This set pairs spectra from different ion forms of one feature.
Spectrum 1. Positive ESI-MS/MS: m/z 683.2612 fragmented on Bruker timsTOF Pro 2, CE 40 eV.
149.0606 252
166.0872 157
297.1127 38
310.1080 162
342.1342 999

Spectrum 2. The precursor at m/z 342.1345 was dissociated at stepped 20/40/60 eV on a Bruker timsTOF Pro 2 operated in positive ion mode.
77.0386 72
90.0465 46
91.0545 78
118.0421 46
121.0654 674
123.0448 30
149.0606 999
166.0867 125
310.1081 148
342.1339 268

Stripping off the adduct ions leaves 341.1270 from 683.2612 as [2M+H]+; 341.1272 from 342.1345 as [M+H]+.
State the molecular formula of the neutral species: C19H19NO5. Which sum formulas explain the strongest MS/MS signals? from the [2M+H]+ precursor, 342.1342 C19H20NO5+; 310.1080 C18H16NO4+; 297.1127 C18H17O4+; 166.0872 C9H12NO2+; 149.0606 C9H9O2+. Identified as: methyl 4-{[2-(2,3-dihydro-1,4-benzodioxin-6-yl)acetamido]methyl}benzoate. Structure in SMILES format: COC(=O)c1ccc(CNC(=O)Cc2ccc3c(c2)OCCO3)cc1.
